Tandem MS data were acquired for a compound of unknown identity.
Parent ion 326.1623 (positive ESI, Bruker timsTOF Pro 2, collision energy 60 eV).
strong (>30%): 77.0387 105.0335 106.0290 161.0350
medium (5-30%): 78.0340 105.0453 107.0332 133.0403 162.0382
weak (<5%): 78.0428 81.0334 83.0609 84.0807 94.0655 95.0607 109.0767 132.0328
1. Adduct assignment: [M+H]+
2. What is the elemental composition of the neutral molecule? C17H19N5O2
3. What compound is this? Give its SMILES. c1(-c2cc(C(=O)N3CCC(c4c[nH]nc4C)CC3)n[nH]2)ccco1
